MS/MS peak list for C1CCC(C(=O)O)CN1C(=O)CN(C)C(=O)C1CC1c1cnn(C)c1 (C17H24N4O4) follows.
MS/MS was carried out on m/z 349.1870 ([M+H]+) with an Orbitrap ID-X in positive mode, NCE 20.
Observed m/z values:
BIG PEAKS:
149.071 [C8H9N2O+] / 220.108 [C11H14N3O2+]
MID-SIZE PEAKS:
192.113 [C10H14N3O+]
